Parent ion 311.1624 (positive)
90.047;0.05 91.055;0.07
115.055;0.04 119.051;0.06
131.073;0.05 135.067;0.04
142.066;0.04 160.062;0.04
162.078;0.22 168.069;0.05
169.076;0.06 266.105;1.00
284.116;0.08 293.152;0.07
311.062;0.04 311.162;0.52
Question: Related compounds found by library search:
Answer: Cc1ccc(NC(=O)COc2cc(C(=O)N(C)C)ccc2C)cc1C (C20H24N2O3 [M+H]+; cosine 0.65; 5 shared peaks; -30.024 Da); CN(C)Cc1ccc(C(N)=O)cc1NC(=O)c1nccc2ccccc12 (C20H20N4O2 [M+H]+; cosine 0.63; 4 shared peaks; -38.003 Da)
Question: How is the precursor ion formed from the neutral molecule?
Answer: [M+H]+
Question: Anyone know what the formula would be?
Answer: C16H18N6O
Question: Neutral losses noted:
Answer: H2O (water) to 293.152; C2H7N (dimethylamine or ethylamine) to 266.105
Question: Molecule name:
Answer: N-ethyl-3-[({2-methyl-[1,2,4]triazolo[1,5-b]pyridazin-6-yl}amino)methyl]benzamide
Question: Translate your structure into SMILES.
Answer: CCNC(=O)c1cccc(CNc2ccc3nc(C)nn3n2)c1
Question: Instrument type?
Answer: Bruker timsTOF Pro 2
Question: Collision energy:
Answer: 20/40/60 eV combined
Question: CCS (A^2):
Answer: 168.6
